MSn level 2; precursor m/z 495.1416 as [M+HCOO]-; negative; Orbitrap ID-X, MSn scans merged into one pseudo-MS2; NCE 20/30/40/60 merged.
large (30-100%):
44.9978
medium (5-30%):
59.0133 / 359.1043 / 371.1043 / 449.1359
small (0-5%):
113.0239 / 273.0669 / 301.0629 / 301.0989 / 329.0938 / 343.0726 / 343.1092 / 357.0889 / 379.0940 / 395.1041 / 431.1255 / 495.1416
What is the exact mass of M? 450.1445. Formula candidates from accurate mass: C24H28ClFO3S (+0.5 ppm), C23H27ClO7 (-2.5 ppm), C12H22F4N8O4S (+2.9 ppm); 140 CHNOPSFCl formulas within 5 ppm. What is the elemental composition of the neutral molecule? C23H27ClO7. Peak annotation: 449.1359 C23H26ClO7-, 371.1043 C21H20ClO4-, 359.1043 C20H20ClO4-. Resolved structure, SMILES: OCC1OC(c2ccc(Cl)c(Cc3ccc(OC4CCOC4)cc3)c2)C(O)C(O)C1O. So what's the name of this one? Empagliflozin.
